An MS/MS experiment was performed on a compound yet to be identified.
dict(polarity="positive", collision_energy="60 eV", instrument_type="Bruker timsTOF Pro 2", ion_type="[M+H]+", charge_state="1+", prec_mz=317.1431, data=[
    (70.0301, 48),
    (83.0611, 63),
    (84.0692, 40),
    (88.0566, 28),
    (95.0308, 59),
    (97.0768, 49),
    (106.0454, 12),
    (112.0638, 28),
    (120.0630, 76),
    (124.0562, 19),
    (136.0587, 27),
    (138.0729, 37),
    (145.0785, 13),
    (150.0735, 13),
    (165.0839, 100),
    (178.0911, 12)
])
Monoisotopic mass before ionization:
316.1347
Product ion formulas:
165.0839 C6H11F2N2O+, 120.0630 C5H8F2N+, 97.0768 C5H9N2+, 95.0308 C3H5F2O+, 83.0611 C4H7N2+
What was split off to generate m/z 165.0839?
C7H8N2O2
Assigned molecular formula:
C13H18F2N4O3
Identify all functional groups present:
amide, alcohol, tertiary amine, piperazine
Resolved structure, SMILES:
O=C(c1nc(C2CC2)no1)N1CCN(CC(F)(F)CO)CC1
